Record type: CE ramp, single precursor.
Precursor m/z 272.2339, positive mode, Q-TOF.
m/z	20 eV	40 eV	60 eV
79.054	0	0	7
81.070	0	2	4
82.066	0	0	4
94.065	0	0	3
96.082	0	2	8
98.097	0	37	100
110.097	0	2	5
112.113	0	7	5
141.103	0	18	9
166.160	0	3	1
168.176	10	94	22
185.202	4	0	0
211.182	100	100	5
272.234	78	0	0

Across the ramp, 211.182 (C12H23N2O+) is the base peak at the low end and 98.097 (C6H12N+) at the high end.
Question: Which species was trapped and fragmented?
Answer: [M+H]+
Question: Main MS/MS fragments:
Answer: 211.182 C12H23N2O+; 168.176 C11H22N+; 141.103 C7H13N2O+; 98.097 C6H12N+
Question: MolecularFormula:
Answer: C14H29N3O2
Question: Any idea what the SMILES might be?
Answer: CC(C)CCN1CCC(CNC(=O)NCCO)CC1
